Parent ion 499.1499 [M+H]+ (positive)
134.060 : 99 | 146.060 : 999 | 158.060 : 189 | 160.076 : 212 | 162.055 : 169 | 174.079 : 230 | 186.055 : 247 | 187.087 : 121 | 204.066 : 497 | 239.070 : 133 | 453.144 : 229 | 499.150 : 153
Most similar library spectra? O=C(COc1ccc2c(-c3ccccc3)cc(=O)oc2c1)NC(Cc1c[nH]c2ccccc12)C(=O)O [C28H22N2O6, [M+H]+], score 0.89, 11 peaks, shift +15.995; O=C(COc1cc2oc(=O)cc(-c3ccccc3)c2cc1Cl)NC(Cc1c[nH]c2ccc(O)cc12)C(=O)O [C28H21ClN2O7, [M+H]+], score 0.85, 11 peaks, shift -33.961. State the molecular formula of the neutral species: C28H22N2O7. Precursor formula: C28H23N2O7+. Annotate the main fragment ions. 453.144 C27H21N2O5+, 204.066 C11H10NO3+, 186.055 C11H8NO2+, 174.079 C10H10N2O+, 146.060 C9H8NO+. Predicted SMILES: O=C(COc1ccc2c(-c3ccccc3)cc(=O)oc2c1)NC(Cc1c[nH]c2ccc(O)cc12)C(=O)O. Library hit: EiM07-29406. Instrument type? Orbitrap ID-X. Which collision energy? merged NCE 20/30/60.
